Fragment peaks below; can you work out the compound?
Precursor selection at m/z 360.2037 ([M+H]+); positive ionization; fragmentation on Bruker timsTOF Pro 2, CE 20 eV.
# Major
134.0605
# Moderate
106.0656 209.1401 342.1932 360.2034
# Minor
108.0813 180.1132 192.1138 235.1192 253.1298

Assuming [M+H]+, what neutral mass results? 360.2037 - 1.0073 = 359.1964 Da.
The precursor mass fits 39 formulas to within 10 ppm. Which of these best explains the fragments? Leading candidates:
C18H25N5O3 +1.9 ppm, 100%
C16H30N3O4P -2.7 ppm, 100%
C13H26ClN9O +4.3 ppm, 100%
Tie-break: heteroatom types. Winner C18H25N5O3 (+1.9 ppm, RDBE 9); runner-up C16H30N3O4P needs more element kinds.
MS2 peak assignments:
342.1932 C18H24N5O2+, loss of water (H2O)
209.1401 C10H17N4O+, loss of C8H9NO2
192.1138 C10H14N3O+, loss of C8H12N2O2
134.0605 C8H8NO+, loss of C10H18N4O2
108.0813 C7H10N+, loss of C11H16N4O3
106.0656 C7H8N+, loss of C11H18N4O3
Q: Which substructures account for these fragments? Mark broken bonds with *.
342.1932 *C1CC(c2nn(C)c(=O)n2C)CC1CNC(=O)c1cccn1C1CC1
209.1401 *NCC1CC(c2nn(C)c(=O)n2C)CC1*
192.1138 *CC1CC(c2nn(C)c(=O)n2C)CC1*
134.0605 *C(=O)c1cccn1C1CC1
The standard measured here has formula C18H25N5O3 and structure Cn1nc(C2CC(O)C(CNC(=O)c3cccn3C3CC3)C2)n(C)c1=O.
